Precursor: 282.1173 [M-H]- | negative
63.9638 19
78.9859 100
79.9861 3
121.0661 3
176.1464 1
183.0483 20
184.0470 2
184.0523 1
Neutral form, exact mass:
283.1242
Formulas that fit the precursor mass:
C14H21NO3S (+1.3 ppm), C9H16F3N5O2 (-3.6 ppm), C11H20ClF2N3O (-6.1 ppm); 20 CHNOPSFCl formulas within 10 ppm
Predicted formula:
C14H21NO3S
Exercise: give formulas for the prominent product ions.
183.0483 C9H11O2S-; 78.9859 CH3O2S-; 63.9638 O2S-
Mass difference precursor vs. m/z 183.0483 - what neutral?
C5H9NO
SMILES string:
Cc1ccc(S(=O)(=O)CC(=O)NCC(C)C)cc1C
Name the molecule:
2-(3,4-dimethylbenzenesulfonyl)-N-(2-methylpropyl)acetamide
Which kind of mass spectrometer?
Bruker timsTOF Pro 2
Collision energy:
40 eV
Collision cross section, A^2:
170.7
